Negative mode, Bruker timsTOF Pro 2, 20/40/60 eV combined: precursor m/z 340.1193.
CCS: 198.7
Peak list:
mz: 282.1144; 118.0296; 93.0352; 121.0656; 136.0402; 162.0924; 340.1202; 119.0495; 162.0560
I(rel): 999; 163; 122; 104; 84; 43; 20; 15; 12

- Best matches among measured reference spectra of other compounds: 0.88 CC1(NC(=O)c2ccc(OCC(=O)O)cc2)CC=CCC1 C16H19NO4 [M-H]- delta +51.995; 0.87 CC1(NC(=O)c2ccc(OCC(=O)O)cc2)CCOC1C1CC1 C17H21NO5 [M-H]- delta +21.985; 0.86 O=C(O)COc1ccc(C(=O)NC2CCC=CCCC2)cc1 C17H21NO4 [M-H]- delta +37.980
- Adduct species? [M-H]-
- Formula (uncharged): C19H19NO5
- Which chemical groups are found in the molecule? carboxylic acid, amide, benzene ring
- Inferred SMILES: Cc1cccc2c1CC(NC(=O)c1ccc(OCC(=O)O)cc1)CO2
